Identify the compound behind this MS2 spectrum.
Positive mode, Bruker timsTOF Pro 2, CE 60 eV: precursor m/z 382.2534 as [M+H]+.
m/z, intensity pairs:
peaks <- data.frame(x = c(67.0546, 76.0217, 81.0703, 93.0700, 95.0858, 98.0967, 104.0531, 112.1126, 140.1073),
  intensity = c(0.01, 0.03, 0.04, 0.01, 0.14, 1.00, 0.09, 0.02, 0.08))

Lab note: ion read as [M+H]+, so M = 382.2534 - 1.0073 = 381.2461 Da.
Only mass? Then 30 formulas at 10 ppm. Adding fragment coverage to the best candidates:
C13H35N9S2 +1.2 ppm, 99%
C20H35N3O2S +3.0 ppm, 100%
C15H33F2N7S -6.6 ppm, 100%
C13H32FN9OS +7.0 ppm, 100%
C16H31N9S +10.0 ppm, 100%
Fragment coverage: C20H35N3O2S equals C16H31N9S. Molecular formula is C20H35N3O2S (+3.0 ppm, RDBE 5).
Top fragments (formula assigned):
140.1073 C8H14NO+, loss of C12H22N2OS
104.0531 C4H10NS+, loss of C16H26N2O2
98.0967 C6H12N+, loss of C14H24N2O2S
95.0858 C7H11+, loss of C13H25N3O2S
81.0703 C6H9+, loss of C14H27N3O2S
Proposed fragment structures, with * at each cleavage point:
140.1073 *C1(NC(C)=O)CCCCC1
104.0531 *N1CCSCC1
98.0967 *NC1(*)CCCCC1
95.0858 *CC1(*)CCCCC1
Our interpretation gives 1-acetamido-N-{[1-(thiomorpholin-4-yl)cyclohexyl]methyl}cyclohexane-1-carboxamide (C20H35N3O2S): C1(NC(C)=O)(C(=O)NCC2(N3CCSCC3)CCCCC2)CCCCC1
